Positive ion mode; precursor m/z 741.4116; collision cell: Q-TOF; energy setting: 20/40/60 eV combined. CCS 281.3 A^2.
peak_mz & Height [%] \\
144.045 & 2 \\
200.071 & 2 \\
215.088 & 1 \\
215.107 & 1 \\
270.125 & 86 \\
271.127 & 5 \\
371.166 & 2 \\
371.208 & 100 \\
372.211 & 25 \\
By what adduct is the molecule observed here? [2M+H]+
Identify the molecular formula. C20H26N4O3
Key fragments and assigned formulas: 371.208 C20H27N4O3+, 270.125 C15H16N3O2+
Translate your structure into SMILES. C(C(=O)N(CC)CC)N1CCN(C(=O)c2cc(-c3ccccc3)on2)CC1
